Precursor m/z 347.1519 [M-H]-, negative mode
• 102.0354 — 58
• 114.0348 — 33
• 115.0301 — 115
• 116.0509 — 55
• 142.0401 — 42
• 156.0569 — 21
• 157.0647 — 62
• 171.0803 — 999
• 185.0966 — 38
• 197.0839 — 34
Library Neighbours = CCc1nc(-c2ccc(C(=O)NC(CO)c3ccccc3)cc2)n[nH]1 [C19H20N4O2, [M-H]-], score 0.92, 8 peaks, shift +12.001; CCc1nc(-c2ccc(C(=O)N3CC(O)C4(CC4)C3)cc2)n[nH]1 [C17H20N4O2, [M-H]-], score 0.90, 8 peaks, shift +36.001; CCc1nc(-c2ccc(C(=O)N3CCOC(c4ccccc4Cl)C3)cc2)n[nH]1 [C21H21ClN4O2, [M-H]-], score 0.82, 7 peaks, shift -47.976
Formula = C20H20N4O2
Precursor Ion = C20H19N4O2-
Fragments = 197.0839 C11H9N4-; 142.0401 C8H4N3-; 116.0509 C8H6N-; 114.0348 C8H4N-; 102.0354 C7H4N-
Rdbe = 13
Smiles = CCc1nc(-c2ccc(C(=O)NC3(c4ccccc4)COC3)cc2)n[nH]1
Instrument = Bruker timsTOF Pro 2
Collision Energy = 60 eV
Ccs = 197.9
